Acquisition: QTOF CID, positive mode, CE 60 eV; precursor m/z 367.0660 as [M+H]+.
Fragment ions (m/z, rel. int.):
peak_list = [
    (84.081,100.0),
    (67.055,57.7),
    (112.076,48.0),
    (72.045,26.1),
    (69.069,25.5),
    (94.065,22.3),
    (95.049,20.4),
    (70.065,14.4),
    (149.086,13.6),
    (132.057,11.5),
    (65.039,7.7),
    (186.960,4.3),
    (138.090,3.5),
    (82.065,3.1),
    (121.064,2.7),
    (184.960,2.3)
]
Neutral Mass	366.0579
Fragments	112.076 C6H10NO+, 95.049 C6H7O+, 94.065 C6H8N+, 84.081 C5H10N+, 72.045 C3H6NO+, 70.065 C4H8N+, 69.069 C5H9+, 67.055 C5H7+
Formula	C16H19BrN2O3
Rdbe	8
Smiles	O=C1CCCCC(C(=O)N2CCOc3ccc(Br)cc3C2)N1
